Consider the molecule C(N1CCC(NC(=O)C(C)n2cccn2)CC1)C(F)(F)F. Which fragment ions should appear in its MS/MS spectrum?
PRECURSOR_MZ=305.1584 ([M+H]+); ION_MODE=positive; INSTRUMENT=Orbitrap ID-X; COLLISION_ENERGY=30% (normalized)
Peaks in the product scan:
Peak m/z|Abundance
166.0837|1.000
305.1594|0.110
95.0601|0.077
164.0681|0.061
112.0364|0.031
55.0540|0.030
122.0710|0.030
165.1132|0.028
206.1289|0.027
140.0815|0.025
